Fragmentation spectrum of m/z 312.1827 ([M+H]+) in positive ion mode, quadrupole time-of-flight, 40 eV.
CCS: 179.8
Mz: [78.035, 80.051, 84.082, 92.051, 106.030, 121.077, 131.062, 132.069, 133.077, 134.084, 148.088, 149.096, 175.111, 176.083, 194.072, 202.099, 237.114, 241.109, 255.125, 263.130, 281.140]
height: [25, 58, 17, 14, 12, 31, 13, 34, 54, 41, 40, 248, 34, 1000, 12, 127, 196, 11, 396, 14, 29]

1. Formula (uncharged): C17H21N5O
2. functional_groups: amide; tertiary amine; pyridine; piperazine
3. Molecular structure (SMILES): CN1CCN(c2cc(CNC(=O)c3ccccn3)ccn2)CC1
4. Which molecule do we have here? N-{[2-(4-methylpiperazin-1-yl)pyridin-4-yl]methyl}pyridine-2-carboxamide
